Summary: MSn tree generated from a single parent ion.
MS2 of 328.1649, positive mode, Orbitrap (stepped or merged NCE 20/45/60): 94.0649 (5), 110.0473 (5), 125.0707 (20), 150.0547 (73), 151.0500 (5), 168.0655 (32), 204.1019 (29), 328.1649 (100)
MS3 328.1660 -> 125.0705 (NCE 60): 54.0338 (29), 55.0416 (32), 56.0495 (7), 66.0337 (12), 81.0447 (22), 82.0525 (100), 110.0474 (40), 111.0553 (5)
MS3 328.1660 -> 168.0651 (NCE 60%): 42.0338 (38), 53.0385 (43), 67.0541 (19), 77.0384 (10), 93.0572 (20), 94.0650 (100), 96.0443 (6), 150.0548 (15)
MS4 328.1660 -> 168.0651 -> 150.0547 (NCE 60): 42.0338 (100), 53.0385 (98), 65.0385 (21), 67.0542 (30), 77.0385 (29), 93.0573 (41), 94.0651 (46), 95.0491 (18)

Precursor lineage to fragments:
C18H22N3O3+ -(C12H13NO2)-> C6H9N2O+
- Which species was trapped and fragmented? [M+H]+
- what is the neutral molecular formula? C18H21N3O3
- In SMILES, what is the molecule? COc1ccc(NC(=O)c2c(C)cc(C)n(CC3CC3)c2=O)cn1
- Compound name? 1-(cyclopropylmethyl)-N-(6-methoxypyridin-3-yl)-4,6-dimethyl-2-oxo-1,2-dihydropyridine-3-carboxamide
